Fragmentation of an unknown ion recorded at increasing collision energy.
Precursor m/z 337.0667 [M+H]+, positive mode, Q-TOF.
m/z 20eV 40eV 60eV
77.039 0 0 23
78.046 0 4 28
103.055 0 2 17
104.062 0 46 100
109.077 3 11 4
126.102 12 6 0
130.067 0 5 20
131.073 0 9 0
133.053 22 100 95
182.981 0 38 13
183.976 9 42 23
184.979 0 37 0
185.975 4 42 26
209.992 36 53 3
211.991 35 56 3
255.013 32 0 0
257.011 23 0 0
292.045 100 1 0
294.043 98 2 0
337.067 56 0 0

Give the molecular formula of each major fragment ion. 292.045 C13H15BrN3+, 255.013 C10H12BrN2O+, 209.992 C9H9BrN+, 183.976 C7H7BrN+, 182.981 C8H8Br+, 126.102 C6H12N3+, 109.077 C6H9N2+, 78.046 C6H6+. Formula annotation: C14H17BrN4O. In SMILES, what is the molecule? c1cc(C(NCCn2cc(C)cn2)C(N)=O)ccc1Br.
